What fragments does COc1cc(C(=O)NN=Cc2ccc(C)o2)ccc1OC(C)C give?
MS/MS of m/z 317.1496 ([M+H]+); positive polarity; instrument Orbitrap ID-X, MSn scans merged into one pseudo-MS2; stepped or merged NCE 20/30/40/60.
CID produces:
- less abundant: 151.0501	108.0205	65.0385	317.1490	52.0307	53.0385	108.0442
- abundant: 151.0389
